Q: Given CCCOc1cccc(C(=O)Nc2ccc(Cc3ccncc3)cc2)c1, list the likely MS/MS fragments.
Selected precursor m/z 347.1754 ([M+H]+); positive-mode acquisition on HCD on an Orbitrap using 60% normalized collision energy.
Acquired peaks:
≤ 5 %	211.0867 [C13H11N2O+]; 65.0385 [C5H5+]; 92.0493 [C6H6N+]; 156.0807; 347.1751 [C22H23N2O2+]
5–30 %	183.0916 [C12H11N2+]; 184.0994 [C12H12N2+]; 305.1287 [C19H17N2O2+]; 111.0439; 153.0908; 95.0490 [C6H7O+]
> 30 %	121.0282 [C7H5O2+]; 163.0752 [C10H11O2+]
